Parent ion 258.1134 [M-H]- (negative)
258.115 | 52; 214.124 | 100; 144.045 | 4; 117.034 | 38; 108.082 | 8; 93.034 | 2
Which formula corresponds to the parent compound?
C15H17NO3
Fragmentation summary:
214.124 C14H16NO-, 117.034 C8H5O-, 108.082 C7H10N-
Elucidated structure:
O=C(O)C1CCCN(Cc2cc3ccccc3o2)C1
Instrument:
Bruker timsTOF Pro 2
Which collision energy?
20/40/60 eV combined
Collision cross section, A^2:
168.8
